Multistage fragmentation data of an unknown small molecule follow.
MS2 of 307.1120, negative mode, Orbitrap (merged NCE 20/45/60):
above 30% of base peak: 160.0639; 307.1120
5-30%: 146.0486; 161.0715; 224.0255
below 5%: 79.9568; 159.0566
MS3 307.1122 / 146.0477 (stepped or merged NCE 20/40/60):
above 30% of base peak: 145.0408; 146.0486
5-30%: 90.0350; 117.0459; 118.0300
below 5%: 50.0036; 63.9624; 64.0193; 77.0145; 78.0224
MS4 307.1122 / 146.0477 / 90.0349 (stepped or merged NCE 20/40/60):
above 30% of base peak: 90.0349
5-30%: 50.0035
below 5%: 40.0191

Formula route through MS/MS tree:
C15H19N2O3S-, minus C7H13O2S gives C8H6N2O-, minus C2H2NO gives C6H4N-
Adduct: [M-H]-
Formula: C15H20N2O3S
Smiles: CN1C(=O)Cc2cc(NS(=O)(=O)C3CCCCC3)ccc21
